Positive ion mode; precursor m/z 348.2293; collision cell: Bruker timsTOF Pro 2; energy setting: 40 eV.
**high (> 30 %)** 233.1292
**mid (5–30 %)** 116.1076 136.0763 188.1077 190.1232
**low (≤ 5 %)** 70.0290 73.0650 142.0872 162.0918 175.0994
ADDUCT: [M+H]+
FORMULA: C19H29N3O3
SMILES: N1(c2cccc(OC)c2)CCC(CNC(=O)N2CCOC(C)(C)C2)C1
